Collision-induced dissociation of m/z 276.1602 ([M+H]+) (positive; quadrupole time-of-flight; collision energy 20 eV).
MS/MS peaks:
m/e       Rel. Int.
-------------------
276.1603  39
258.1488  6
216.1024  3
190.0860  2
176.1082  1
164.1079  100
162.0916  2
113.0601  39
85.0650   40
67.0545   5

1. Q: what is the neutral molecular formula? C16H21NO3
2. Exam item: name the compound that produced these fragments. 2-ethyl-4-(oxane-3-carbonyl)-3,4-dihydro-2H-1,4-benzoxazine
3. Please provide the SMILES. CCC1CN(C(=O)C2CCCOC2)c2ccccc2O1
